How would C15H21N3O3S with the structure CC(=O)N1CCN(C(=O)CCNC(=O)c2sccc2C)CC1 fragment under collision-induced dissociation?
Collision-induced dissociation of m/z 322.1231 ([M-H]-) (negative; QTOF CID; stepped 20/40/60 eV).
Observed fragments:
97.011 (25) C5H5S-
127.088 (38) C6H11N2O-
140.018 (100) C6H6NOS-
169.098 (4) C8H13N2O2-
322.123 (21) C15H20N3O3S-
CCS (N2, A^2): 175.2
